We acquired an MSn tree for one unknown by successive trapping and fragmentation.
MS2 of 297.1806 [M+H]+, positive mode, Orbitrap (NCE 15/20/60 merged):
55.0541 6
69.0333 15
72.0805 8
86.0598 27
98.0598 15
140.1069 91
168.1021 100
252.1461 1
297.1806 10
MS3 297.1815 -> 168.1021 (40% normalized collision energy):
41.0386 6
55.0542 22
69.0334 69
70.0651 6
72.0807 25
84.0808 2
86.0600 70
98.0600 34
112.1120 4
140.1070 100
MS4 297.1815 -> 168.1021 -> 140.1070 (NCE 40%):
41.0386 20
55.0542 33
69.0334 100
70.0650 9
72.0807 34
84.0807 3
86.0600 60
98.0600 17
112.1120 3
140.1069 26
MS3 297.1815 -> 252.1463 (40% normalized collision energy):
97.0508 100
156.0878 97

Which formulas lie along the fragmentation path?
C15H25N2O4+ -(C6H11NO2)-> C9H14NO2+ -(CO)-> C8H14NO+
C15H25N2O4+ -(C2H5O)-> C13H20N2O3+
Write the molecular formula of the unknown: C15H24N2O4
In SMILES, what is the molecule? CC(C)C(C(=O)N1CC2COCC(C1)O2)N1CCCC1=O
